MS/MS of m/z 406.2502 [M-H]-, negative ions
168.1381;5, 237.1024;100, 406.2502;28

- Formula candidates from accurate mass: C25H33N3O2 (+0.5 ppm), C19H39Cl2N5 (-1.9 ppm), C20H33F4N3O (+3.7 ppm), C15H34FN9OS (-4.0 ppm), C24H38ClNO2 (-4.0 ppm); 18 CHNOPSFCl formulas within 5 ppm
- Identify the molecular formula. C25H33N3O2
- Which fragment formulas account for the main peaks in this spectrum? 237.1024 C15H13N2O-, 168.1381 C10H18NO-
- 2D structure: c1ccc(CNC(=O)C(Cc2ccccc2)NC(=O)C2CCC(C(C)C)CC2)cn1
- Instrument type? Orbitrap ID-X
- Collision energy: NCE 20%
